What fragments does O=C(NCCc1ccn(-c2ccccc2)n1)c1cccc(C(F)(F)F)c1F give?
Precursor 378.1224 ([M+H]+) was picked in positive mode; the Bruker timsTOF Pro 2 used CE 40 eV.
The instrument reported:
Dominant | 171.092 [C11H11N2+] / 191.012 [C8H3F4O+]
Minor | 118.065 / 130.065 / 144.081
CCS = 183.9
